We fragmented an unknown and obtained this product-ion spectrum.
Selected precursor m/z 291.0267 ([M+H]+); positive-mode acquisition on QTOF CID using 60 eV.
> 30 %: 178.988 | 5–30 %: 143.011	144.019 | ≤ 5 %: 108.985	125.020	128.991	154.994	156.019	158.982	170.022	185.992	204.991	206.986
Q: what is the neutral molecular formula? C10H6ClF3N4O. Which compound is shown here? 3-chloro-N-(4H-1,2,4-triazol-3-yl)-5-(trifluoromethyl)benzamide. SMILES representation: O=C(Nc1nnc[nH]1)c1cc(Cl)cc(C(F)(F)F)c1.
